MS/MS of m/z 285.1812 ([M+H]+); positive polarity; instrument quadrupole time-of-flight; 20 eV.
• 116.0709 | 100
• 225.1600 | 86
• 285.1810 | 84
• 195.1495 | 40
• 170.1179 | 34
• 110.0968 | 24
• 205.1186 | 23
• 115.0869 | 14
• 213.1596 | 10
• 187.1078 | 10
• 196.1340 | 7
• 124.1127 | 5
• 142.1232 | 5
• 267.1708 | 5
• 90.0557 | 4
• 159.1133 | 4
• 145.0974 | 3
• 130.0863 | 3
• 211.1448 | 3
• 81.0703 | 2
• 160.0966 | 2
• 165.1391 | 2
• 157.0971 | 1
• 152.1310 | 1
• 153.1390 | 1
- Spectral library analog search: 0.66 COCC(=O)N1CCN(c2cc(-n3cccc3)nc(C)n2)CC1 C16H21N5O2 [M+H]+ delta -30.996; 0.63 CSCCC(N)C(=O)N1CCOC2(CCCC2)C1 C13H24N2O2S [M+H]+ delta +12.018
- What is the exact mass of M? 284.1736
- Possible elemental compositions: C14H24N2O4 (+1.1 ppm), C11H25FN2O5 (-2.9 ppm), C8H25N6O3P (+4.7 ppm); 13 CHNOPSFCl formulas within 10 ppm
- Candidate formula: C14H24N2O4
- Compound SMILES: COCC(=O)N1CCN(C(=O)COC)C2CCCCC21
